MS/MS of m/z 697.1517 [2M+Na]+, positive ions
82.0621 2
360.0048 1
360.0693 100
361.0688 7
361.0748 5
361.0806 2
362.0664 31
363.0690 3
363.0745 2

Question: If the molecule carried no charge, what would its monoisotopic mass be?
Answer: 337.0805
Question: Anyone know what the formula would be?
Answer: C13H15ClF3N3O2
Question: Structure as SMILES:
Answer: CC(C)NC(=O)NC(=O)CNc1ccc(Cl)c(C(F)(F)F)c1
Question: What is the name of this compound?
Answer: 1-(2-{[4-chloro-3-(trifluoromethyl)phenyl]amino}acetyl)-3-(propan-2-yl)urea
Question: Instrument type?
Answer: Bruker timsTOF Pro 2
Question: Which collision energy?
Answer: 40 eV
Question: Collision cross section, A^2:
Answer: 252.1
